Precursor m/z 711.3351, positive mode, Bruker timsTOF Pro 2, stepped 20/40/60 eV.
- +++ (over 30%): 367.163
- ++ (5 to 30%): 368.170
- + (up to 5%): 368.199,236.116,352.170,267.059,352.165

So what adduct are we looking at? [2M+Na]+. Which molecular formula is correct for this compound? C19H24N2O4. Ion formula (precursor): C38H48N4NaO8+. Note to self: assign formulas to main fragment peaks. 367.163 C19H24N2NaO4+.
